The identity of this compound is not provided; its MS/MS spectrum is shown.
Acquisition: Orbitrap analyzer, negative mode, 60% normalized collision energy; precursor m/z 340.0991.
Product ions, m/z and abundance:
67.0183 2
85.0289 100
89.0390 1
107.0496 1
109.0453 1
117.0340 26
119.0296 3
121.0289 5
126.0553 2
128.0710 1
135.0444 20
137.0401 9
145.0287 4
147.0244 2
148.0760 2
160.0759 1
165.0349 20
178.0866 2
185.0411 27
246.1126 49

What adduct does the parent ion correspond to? [M-H]-
Monoisotopic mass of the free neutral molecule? 341.1075
State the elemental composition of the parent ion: C16H16F2NO5-
For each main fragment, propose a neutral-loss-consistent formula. 246.1126 C14H16NO3-, 117.0340 C8H5O-, 85.0289 C4H5O2-
Annotation, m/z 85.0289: C4H5O2-
From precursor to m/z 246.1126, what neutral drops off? C2F2O2
Give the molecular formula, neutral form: C16H17F2NO5
Unsaturation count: 8
Functional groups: carboxylic acid; amide; benzene ring; morpholine
What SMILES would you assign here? O=C(O)C1(C(=O)N2CCOC(c3cccc(OC(F)F)c3)C2)CC1
